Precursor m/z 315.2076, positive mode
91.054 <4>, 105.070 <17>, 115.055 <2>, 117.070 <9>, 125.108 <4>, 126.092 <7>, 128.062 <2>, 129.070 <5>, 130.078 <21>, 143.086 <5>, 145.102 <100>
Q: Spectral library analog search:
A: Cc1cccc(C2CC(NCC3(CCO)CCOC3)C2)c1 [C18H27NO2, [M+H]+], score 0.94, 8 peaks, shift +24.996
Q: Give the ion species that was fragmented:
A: [M+H]+
Q: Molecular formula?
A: C19H26N2O2
Q: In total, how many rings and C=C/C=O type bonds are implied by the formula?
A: 8
Q: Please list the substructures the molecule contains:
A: amide; lactam; benzene ring
Q: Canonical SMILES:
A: Cc1cc(C)cc(C2(C(=O)NC(C)CN3CCCC3=O)CC2)c1
Q: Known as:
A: 1-(3,5-dimethylphenyl)-N-[1-(2-oxopyrrolidin-1-yl)propan-2-yl]cyclopropane-1-carboxamide
Q: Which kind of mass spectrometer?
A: Bruker timsTOF Pro 2
Q: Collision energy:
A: 40 eV
Q: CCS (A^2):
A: 181.4
